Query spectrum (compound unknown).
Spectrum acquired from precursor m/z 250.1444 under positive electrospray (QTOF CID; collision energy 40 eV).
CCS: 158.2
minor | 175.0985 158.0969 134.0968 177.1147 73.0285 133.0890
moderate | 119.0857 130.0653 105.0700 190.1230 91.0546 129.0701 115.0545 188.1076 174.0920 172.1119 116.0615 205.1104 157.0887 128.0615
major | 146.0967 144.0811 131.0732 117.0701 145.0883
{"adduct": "[M+H]+", "neutral_mass": "249.1365", "precursor_ion": "C14H20NO3+", "fragments": "146.0967 C10H12N+, 145.0883 C10H11N+, 144.0811 C10H10N+, 131.0732 C9H9N+, 117.0701 C9H9+", "diagnostic_ions": "91.0546 = benzyl/tropylium", "formula": "C14H19NO3", "rdbe": "6", "groups": "carboxylic acid, tertiary amine, benzene ring, morpholine", "smiles": "Cc1ccccc1C1CN(CCC(=O)O)CCO1"}
